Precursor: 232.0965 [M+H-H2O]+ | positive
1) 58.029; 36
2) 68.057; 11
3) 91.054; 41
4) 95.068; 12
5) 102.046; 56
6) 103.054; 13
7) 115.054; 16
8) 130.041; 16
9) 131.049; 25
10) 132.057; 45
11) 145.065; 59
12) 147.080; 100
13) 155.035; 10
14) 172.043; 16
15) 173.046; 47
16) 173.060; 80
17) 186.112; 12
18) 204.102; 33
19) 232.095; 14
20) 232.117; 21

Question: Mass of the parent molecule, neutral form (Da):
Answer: 249.1001
Question: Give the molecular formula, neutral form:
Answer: C13H15NO4
Question: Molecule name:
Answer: 2-(4-methoxyphenyl)-1-methyl-5-oxopyrrolidine-3-carboxylic acid
Question: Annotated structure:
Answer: COc1ccc(C2C(C(=O)O)CC(=O)N2C)cc1
Question: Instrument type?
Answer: Orbitrap ID-X, MSn scans merged into one pseudo-MS2
Question: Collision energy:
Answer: merged NCE 20/30/40/60
